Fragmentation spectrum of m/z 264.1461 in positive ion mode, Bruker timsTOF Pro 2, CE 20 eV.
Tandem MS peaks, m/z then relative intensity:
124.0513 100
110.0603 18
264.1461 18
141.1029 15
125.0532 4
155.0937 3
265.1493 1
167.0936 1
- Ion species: [M+H]+
- formula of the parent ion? C12H18N5O2+
- Annotated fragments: 141.1029 C7H13N2O+; 124.0513 C5H6N3O+; 110.0603 C6H8NO+
- Which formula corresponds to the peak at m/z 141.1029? C7H13N2O+
- Predicted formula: C12H17N5O2
- Functional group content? urea, pyrazole
- Any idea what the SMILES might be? c1(C)onc(C)c1CN(C)C(=O)Nc1cnn(C)c1
- Identity: 3-[(3,5-dimethyl-1,2-oxazol-4-yl)methyl]-3-methyl-1-(1-methyl-1H-pyrazol-4-yl)urea
